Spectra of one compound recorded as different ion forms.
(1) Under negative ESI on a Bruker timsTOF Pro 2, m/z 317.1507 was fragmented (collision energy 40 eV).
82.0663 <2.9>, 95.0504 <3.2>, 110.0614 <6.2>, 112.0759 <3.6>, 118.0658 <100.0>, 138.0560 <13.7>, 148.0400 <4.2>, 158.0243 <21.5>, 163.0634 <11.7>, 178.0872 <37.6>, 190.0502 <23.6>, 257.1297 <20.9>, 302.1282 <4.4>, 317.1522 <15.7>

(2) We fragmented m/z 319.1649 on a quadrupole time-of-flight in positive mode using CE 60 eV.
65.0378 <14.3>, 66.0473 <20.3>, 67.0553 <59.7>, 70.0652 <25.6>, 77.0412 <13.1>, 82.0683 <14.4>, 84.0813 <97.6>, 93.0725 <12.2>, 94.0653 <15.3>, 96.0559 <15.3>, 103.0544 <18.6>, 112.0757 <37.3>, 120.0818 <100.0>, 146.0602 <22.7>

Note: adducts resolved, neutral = 318.1580 from 317.1507 as [M-H]-; 318.1576 from 319.1649 as [M+H]+.
Which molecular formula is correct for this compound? C17H22N2O4. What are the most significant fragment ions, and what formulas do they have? from the [M+H]+ precursor, 120.0818 C8H10N+, 112.0757 C6H10NO+, 84.0813 C5H10N+, 70.0652 C4H8N+, 67.0553 C5H7+. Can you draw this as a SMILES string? COC(=O)C(C)c1ccc(NC(=O)C2CCCCC(=O)N2)cc1.
